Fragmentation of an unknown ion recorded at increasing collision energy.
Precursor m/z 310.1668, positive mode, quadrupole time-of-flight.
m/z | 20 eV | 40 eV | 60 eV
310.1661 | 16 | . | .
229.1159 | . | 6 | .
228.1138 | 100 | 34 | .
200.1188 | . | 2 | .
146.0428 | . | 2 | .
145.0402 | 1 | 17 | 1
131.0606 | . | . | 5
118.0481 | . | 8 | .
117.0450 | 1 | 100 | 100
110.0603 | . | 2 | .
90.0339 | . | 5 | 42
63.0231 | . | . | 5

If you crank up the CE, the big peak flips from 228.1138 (C13H14N3O+) to 117.0450 (C7H5N2+).
adduct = [M+H]+
fragments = 228.1138 C13H14N3O+; 145.0402 C8H5N2O+; 117.0450 C7H5N2+; 90.0339 C6H4N+
formula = C17H19N5O
smiles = C1CCN(C(=O)c2ccc(C#N)c(C)n2)C1Cn1cc(C)cn1
name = 2-methyl-6-{2-[(4-methyl-1H-pyrazol-1-yl)methyl]pyrrolidine-1-carbonyl}pyridine-3-carbonitrile
